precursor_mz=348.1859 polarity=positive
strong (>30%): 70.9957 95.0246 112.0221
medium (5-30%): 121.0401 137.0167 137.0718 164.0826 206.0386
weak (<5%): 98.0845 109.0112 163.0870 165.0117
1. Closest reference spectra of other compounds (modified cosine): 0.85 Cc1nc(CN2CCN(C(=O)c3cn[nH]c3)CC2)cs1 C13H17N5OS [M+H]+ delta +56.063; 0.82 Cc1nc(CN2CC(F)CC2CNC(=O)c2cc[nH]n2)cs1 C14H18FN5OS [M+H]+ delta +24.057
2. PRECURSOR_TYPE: [M+H]+
3. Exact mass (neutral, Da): 347.1780
4. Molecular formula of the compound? C17H25N5OS
5. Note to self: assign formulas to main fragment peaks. 164.0826 C8H10N3O+; 163.0870 C9H11N2O+; 137.0718 C7H9N2O+; 137.0167 C6H5N2S+; 121.0401 C6H5N2O+; 112.0221 C5H6NS+; 95.0246 C4H3N2O+
6. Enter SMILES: CCCn1nccc1C(=O)N1CCCN(Cc2csc(C)n2)CC1
7. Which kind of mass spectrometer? Bruker timsTOF Pro 2
8. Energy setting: 60 eV
9. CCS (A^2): 179.4
